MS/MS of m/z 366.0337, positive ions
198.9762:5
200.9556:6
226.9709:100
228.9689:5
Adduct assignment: [M+H]+
Exact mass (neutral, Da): 365.0263
Top-ranked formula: C16H16BrNO4
What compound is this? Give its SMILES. O=C1CC2(CCC2)C(=O)N1Cc1cc2c(cc1Br)OCCO2
Instrument: Bruker timsTOF Pro 2
CE: 40 eV
Collision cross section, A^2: 170.0
